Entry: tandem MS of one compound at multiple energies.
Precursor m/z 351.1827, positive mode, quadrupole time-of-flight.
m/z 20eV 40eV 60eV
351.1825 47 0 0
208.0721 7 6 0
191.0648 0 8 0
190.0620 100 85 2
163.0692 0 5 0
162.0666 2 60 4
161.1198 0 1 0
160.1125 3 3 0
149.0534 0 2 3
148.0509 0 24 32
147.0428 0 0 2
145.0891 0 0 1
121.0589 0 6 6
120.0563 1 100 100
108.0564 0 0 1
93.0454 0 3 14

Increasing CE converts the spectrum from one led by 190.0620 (C9H8N3O2+) to one led by 120.0563 (C6H6N3+).
Adduct	[M+H]+
Formula	C20H22N4O2
Smiles	Cc1ccc2c(c1C)N(C(=O)c1nc(-c3cnn(C)c3)oc1C)CCC2
